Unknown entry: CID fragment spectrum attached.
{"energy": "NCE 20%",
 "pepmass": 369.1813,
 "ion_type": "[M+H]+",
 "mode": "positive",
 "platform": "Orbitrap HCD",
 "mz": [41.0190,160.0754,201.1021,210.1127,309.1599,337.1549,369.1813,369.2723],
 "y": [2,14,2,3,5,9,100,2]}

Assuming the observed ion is [M+H]+, M is 369.1813 - 1.0073 = 368.1740 Da.
Candidates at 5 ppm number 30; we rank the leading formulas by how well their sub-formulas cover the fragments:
C21H24N2O4 +1.1 ppm, 94%
C11H22F2N8O4 +2.2 ppm, 94%
C19H26F2N2OS +1.7 ppm, 80%
C9H24F4N8OS +2.8 ppm, 80%
Coverage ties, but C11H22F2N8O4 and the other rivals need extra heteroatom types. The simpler C21H24N2O4 is right (+1.1 ppm; RDBE 11).
The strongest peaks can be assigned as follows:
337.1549 C20H21N2O3+, loss of methanol (CH4O)
309.1599 C19H21N2O2+, loss of C2H4O2
160.0754 C10H10NO+, loss of C11H15NO3
What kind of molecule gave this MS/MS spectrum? Organoheterocyclic compounds > Indolizidines
Anyone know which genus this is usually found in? Uncaria
Output: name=Mitraphylline; formula=C21H24N2O4; smiles=COC(=O)C1=COC(C)C2CN3CCC4(C(=O)Nc5ccccc54)C3CC12
